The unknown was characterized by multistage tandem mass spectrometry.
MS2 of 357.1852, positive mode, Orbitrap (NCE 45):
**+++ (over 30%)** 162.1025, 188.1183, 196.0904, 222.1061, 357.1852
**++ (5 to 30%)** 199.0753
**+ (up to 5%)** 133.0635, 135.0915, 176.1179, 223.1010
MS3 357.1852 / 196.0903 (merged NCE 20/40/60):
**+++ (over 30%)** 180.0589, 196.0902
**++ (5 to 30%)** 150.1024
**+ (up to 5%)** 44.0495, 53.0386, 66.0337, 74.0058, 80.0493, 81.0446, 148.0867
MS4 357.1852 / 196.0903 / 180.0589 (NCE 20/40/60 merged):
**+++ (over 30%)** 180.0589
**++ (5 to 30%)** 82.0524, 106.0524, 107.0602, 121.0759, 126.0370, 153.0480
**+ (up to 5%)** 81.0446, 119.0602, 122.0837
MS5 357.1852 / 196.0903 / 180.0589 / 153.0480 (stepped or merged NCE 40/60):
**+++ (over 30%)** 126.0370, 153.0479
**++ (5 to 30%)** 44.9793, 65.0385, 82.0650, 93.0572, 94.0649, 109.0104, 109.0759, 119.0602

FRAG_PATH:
C18H25N6S+, minus C9H11N3 gives C9H14N3S+, minus CH4 gives C8H10N3S+, minus CHN gives C7H9N2S+
Question: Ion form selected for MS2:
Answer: [M+H]+
Question: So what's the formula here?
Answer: C18H24N6S
Question: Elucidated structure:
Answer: CSc1nc(C)c(C)c(N2CCN(c3ccnc(C4CC4)n3)CC2)n1
